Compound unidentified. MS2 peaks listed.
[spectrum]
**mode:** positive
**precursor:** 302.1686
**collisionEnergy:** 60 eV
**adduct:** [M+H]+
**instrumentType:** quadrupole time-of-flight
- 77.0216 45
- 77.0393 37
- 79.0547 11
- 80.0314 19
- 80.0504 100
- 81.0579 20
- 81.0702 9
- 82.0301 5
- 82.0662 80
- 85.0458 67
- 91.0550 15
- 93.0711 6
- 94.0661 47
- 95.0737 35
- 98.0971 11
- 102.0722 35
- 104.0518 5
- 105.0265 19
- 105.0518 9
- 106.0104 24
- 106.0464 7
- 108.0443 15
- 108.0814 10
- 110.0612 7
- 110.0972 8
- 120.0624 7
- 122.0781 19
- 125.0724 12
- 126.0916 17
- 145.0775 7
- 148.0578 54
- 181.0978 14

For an [M+H]+ ion, the uncharged species has mass 302.1686 - 1.0073 = 301.1613 Da.
Of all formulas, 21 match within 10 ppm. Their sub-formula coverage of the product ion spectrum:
C9H19N9O3 +0.8 ppm, 76%
C14H21F2N3O2 +3.8 ppm, 100%
C17H20FN3O +7.6 ppm, 82%
C19H21F2N -9.6 ppm, 81%
m/z 77.0216 unexplained by C17H20FN3O; explained by C14H21F2N3O2 as C3H3F2+.
Taking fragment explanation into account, C14H21F2N3O2 ranks highest (+3.8 ppm; RDBE 5).
How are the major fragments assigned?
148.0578 C6H8F2NO+, loss of C8H14N2O
106.0104 C3H2F2NO+, loss of C11H20N2O
102.0722 C5H9FN+, loss of C9H13FN2O2
95.0737 C6H9N+, loss of C8H13F2N2O2
85.0458 C5H6F+, loss of C9H16FN3O2
82.0662 C5H8N+, loss of C9H14F2N2O2
77.0216 C3H3F2+, loss of C11H19N3O2
The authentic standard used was (2S)-N-[(3,5-diethyl-1,2-oxazol-4-yl)methyl]-2-(difluoromethyl)pyrrolidine-1-carboxamide, C14H21F2N3O2, SMILES CCc1noc(CC)c1CNC(=O)N1CCCC1C(F)F.
